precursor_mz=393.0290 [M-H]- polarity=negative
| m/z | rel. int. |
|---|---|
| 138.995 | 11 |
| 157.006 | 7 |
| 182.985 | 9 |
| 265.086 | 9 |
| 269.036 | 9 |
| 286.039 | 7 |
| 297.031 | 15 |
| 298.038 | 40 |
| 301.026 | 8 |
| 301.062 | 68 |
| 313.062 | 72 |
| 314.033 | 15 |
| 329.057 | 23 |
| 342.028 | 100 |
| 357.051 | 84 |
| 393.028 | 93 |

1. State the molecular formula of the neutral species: C19H16Cl2O5
2. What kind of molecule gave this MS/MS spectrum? Phenylpropanoids and polyketides > Depsides and depsidones
3. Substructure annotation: lactone, phenol, benzene ring, aryl chloride
4. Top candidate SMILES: CC=C(C)c1c(Cl)c(O)c(C)c2c1Oc1cc(O)c(Cl)c(C)c1C(=O)O2
5. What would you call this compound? Ustin II
6. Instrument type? Orbitrap ID-X, MSn scans merged into one pseudo-MS2
7. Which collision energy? merged NCE 20/30/40/60
